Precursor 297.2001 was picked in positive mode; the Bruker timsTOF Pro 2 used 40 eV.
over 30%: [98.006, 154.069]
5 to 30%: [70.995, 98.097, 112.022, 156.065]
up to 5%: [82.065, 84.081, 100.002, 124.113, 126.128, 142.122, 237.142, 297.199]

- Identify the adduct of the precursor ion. [M+H]+
- Interpreted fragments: 154.069 C8H12NS+, 124.113 C8H14N+, 98.097 C6H12N+, 98.006 C4H4NS+, 84.081 C5H10N+
- formula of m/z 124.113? C8H14N+
- What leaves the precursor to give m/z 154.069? C8H17NO
- So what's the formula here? C16H28N2OS
- Proposed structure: CC(O)CC1CCCCN1Cc1csc(C(C)(C)C)n1
